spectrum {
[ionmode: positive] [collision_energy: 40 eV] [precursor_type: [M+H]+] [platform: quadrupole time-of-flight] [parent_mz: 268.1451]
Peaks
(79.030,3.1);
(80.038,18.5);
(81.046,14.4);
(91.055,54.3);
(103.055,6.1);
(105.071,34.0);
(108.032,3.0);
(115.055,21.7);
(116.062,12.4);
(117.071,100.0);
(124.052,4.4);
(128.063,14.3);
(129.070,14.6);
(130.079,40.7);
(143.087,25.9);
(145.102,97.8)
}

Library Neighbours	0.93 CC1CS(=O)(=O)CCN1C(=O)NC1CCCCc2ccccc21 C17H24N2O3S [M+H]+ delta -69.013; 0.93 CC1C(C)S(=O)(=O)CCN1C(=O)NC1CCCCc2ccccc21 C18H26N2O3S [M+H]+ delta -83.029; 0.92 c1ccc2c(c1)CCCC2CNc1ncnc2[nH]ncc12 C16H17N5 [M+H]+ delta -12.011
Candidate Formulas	C8H19ClFN7 (+1.4 ppm), C16H17N3O (+2.5 ppm), C14H22NO2P (-3.7 ppm); 11 CHNOPSFCl formulas within 10 ppm
Formula	C16H17N3O
Fragments	145.102 C11H13+; 143.087 C11H11+; 130.079 C10H10+; 117.071 C9H9+; 115.055 C9H7+; 105.071 C8H9+; 91.055 C7H7+; 80.038 C4H4N2+
Diagnostic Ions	91.055 = benzyl/tropylium
Rdbe	10
Groups	amide, benzene ring
Smiles	O=C(NCC1CCCc2ccccc21)c1cnccn1
